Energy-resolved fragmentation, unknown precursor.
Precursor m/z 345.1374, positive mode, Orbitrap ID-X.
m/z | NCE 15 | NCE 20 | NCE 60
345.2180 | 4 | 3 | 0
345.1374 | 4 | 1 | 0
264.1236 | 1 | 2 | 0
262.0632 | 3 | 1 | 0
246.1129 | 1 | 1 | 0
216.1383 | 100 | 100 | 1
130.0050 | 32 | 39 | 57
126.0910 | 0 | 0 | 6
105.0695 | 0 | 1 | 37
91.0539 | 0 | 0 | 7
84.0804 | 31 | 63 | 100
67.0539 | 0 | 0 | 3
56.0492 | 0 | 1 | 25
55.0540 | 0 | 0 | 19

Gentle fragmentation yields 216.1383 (C14H18NO+) as the main ion, while stronger fragmentation makes 84.0804 (C5H10N+) the main ion.
Fragmented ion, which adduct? [M+H]+. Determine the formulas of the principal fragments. 216.1383 C14H18NO+; 130.0050 C5H5ClNO+; 105.0695 C8H9+; 84.0804 C5H10N+; 56.0492 C3H6N+; 55.0540 C4H7+. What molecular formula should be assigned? C19H21ClN2O2. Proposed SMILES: O=C(CCc1ccccc1)N1CCC(Oc2ccncc2Cl)CC1.
